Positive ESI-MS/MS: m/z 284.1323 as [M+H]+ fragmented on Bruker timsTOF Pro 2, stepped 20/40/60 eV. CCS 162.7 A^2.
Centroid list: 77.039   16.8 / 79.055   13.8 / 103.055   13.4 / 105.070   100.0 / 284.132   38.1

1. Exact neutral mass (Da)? 283.1242
2. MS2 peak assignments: 105.070 C8H9+; 79.055 C6H7+; 77.039 C6H5+
3. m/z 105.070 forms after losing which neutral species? C6H13NO3S
4. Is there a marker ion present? 77.039 = phenyl
5. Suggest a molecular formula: C14H21NO3S
6. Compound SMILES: CCN(CCc1ccccc1)C1CS(=O)(=O)CC1O
7. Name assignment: rac-(3R,4R)-3-[ethyl(2-phenylethyl)amino]-4-hydroxy-1lambda6-thiolane-1,1-dione
